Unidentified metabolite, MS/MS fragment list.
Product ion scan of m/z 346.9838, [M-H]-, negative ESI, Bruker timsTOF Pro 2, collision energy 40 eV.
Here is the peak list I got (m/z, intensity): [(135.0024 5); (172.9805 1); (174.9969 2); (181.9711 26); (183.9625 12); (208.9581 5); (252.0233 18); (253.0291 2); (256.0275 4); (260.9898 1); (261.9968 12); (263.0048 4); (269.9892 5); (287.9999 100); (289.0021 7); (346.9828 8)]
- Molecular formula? C14H9ClN4OS2
- Identify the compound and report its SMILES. c1(Sc2ccc(NC(=O)c3ccncc3)cc2Cl)nncs1
